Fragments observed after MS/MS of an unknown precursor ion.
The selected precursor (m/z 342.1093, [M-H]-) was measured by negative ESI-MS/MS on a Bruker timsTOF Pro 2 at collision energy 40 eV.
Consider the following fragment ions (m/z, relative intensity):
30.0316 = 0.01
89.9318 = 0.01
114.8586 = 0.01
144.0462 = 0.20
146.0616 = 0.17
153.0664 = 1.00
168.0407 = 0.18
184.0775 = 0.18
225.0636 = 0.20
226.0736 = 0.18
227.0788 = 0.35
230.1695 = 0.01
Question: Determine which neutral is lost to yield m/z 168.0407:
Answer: C11H10O2
Question: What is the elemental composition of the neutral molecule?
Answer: C17H17N3O5
Question: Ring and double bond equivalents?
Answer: 11
Question: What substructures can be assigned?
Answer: carboxylic acid; amide; benzene ring
Question: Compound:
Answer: 2-(2,3-dihydro-1-benzofuran-5-yl)-2-[(1-ethyl-6-oxo-1,6-dihydropyridazin-3-yl)formamido]acetic acid
Question: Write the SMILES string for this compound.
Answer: CCn1nc(C(=O)NC(C(=O)O)c2ccc3c(c2)CCO3)ccc1=O
